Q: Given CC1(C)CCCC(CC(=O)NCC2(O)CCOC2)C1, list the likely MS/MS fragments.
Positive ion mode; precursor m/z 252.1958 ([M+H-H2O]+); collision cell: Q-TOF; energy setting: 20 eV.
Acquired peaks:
82.065 ... 0.13 "C5H8N+"
83.049 ... 0.61 "C5H7O+"
100.076 ... 0.23 "C5H10NO+"
153.129 ... 0.07 "C10H17O+"
252.196 ... 1.00 "C15H26NO2+"
